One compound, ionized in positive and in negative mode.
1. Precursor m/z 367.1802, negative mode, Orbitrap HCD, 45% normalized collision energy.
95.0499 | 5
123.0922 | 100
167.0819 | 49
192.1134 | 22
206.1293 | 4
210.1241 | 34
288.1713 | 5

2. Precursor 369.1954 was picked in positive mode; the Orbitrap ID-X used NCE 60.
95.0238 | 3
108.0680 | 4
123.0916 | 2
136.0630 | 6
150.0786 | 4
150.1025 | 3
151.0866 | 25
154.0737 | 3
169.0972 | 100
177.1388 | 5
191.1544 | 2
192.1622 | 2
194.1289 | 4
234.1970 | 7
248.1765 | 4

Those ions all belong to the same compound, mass 368.1875 from 367.1802 as [M-H]-, 368.1881 from 369.1954 as [M+H]+.
Formula	C17H28N4O3S
Fragments	from the [M-H]- precursor, 288.1713 C16H22N3O2-, 210.1241 C10H16N3O2-, 192.1134 C10H14N3O-, 123.0922 C7H11N2-, 95.0499 C6H7O-
Smiles	CN=S1(=O)CCC2(CC1)CN(C(=O)c1nc[nH]c1C(C)(C)C)CCO2
